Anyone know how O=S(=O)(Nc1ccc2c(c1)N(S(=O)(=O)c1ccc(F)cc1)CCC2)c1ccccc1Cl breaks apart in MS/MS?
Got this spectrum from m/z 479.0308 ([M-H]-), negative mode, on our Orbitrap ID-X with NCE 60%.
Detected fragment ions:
High, >30%: 319.0298
Mid, 5-30%: 219.0914; 255.0680; 283.0533; 95.0293; 174.9613; 145.0760; 158.9909; 144.0683
Low, <5%: 204.0680; 217.0761; 292.0187; 63.9617; 205.0759
